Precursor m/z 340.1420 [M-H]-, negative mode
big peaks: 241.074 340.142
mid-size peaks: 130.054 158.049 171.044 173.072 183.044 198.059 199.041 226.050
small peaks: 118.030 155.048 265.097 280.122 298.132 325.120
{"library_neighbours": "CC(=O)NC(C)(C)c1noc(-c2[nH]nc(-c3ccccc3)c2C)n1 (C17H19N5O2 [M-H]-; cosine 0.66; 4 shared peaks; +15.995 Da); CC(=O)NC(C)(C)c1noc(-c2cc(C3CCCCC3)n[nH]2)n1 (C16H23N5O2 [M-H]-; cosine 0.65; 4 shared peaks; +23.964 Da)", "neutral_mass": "341.1488", "candidate_formulas": "C17H19N5O3 (+1.4 ppm), C15H16FN9 (-5.8 ppm), C13H25ClFN3O4 (-7.3 ppm), C10H24FN7OS2 (+7.3 ppm), C14H29Cl2N3S (+9.8 ppm); 45 CHNOPSFCl formulas within 10 ppm", "formula": "C17H19N5O3", "fragments": "280.122 C15H14N5O-, 241.074 C12H9N4O2-, 173.072 C10H9N2O-, 130.054 C8H6N2-", "smiles": "COc1cccc(-c2cc(-c3nc(C(C)(C)NC(C)=O)no3)[nH]n2)c1", "instrument": "Bruker timsTOF Pro 2", "collision_energy": "stepped 20/40/60 eV", "ccs": "193.7"}
